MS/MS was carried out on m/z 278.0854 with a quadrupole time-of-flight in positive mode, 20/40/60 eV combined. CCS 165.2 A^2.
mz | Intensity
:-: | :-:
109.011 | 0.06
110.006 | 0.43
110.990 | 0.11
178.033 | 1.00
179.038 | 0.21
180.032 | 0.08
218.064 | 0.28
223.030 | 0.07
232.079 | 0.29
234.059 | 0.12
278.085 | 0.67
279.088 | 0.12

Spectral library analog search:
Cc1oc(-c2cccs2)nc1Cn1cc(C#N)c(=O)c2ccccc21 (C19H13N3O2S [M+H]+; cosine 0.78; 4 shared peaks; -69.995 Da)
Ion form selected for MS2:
[M+H]+
Candidate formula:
C14H15NO3S
The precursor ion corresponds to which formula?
C14H16NO3S+
Neutral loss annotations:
CH2O2 (formic acid (or H2O + CO)) to 232.079
2D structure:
C=C(C)COC(=O)Cc1nc(-c2cccs2)oc1C
